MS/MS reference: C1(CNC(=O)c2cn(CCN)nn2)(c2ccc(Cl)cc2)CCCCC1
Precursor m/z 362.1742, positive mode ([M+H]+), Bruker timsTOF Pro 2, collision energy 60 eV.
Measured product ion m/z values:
83.061=0.05|89.039=0.09 [C7H5+]|90.047=0.04 [C7H6+]|99.000=0.05|103.054=0.03 [C8H7+]|111.056=0.22|116.062=0.02 [C9H8+]|125.016=1.00 [C7H6Cl+]|139.031=0.04 [C8H8Cl+]|143.074=0.04 [C10H9N+]
Ion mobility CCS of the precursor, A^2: 187.9
